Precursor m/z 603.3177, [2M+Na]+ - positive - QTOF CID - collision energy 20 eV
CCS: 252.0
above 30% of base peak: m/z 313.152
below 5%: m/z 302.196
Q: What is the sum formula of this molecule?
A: C16H22N2O3
